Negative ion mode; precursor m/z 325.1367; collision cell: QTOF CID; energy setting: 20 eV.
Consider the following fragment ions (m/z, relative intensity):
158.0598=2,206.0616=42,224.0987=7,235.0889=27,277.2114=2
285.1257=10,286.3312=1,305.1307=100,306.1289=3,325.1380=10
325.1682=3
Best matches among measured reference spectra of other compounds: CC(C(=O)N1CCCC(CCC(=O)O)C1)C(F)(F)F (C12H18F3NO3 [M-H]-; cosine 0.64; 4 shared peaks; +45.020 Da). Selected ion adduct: [M-H]-. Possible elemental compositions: C10H22N4O8 (+0.7 ppm), C16H20F2N2O3 (-0.7 ppm), C12H19FN8S (+0.7 ppm), C14H25F2O4P (-5.8 ppm); 44 CHNOPSFCl formulas within 10 ppm. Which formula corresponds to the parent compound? C16H20F2N2O3. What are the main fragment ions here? 305.1307 C16H18FN2O3-; 285.1257 C16H17N2O3-; 235.0889 C12H12FN2O2-. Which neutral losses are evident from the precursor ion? FH (hydrogen fluoride) to 305.1307. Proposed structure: CC(C)CNC(=O)c1cc(F)c(NC(=O)C2CCCO2)c(F)c1.
